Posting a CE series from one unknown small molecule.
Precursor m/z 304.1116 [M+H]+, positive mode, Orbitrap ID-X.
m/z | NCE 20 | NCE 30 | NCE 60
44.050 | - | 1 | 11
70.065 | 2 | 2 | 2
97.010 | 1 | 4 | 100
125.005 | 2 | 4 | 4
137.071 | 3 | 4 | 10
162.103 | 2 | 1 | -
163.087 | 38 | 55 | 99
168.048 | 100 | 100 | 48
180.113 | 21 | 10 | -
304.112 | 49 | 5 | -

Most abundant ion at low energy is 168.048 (C8H10NOS+); at high energy it is 97.010 (C5H5S+).
Fragment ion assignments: 180.113 C9H14N3O+; 168.048 C8H10NOS+; 163.087 C9H11N2O+; 137.071 C7H9N2O+; 97.010 C5H5S+; 44.050 C2H6N+. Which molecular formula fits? C15H17N3O2S. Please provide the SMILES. O=C(Cc1cccs1)NCCn1nc2c(cc1=O)CCC2.
